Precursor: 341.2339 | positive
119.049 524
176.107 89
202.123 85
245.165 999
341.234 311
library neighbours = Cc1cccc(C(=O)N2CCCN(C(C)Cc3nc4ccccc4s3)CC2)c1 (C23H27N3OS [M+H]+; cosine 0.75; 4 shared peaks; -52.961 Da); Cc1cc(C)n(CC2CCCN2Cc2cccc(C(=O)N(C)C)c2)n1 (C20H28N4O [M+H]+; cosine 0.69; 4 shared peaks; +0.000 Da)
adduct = [M+H]+
formula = C20H28N4O
groups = amide; tertiary amine; benzene ring; pyrazole
smiles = Cc1cc(C)n(CCN2CCCN(C(=O)c3ccccc3C)CC2)n1
instrument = Orbitrap ID-X
collision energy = NCE 30
